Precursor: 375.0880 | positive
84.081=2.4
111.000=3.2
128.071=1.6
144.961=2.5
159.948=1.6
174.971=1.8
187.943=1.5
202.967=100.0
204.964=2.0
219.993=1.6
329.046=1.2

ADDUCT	[M+H]+
NEUTRAL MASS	374.0800
FORMULA	C16H20Cl2N2O4
FRAGMENTS	202.967 C8H5Cl2O2+; 111.000 C6H4Cl+
DIAGNOSTIC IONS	84.081 = tetrahydropyridinium (piperidine type)
SMILES	CCOC(=O)N1CCC(NC(=O)c2cc(Cl)c(OC)c(Cl)c2)CC1
INSTRUMENT	Bruker timsTOF Pro 2
COLLISION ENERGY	40 eV
CCS	188.1
